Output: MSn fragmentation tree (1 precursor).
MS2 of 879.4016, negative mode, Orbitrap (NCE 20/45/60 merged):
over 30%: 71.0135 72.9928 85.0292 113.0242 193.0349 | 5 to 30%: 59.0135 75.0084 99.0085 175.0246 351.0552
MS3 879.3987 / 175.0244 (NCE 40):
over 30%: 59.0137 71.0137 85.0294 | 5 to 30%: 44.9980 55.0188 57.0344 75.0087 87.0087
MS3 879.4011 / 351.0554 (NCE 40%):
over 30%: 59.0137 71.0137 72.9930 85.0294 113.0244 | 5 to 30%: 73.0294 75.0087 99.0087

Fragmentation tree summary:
C44H63O18-, minus C38H56O12 gives C6H7O6-
C44H63O18-, minus C32H48O6 gives C12H15O12-
- Fragmented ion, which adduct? [M-H]-
- State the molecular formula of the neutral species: C44H64O18
- Predicted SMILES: CC(=O)OC1CC(C)(C(=O)O)CC2C3=CC(=O)C4C5(C)CCC(OC6OC(C(=O)O)C(O)C(O)C6OC6OC(C(=O)O)C(O)C(O)C6O)C(C)(C)C5CCC4(C)C3(C)CCC12C
- Assigned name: 22-Acetoxyglycyrrhizin
- Identify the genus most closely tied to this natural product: Glycyrrhiza
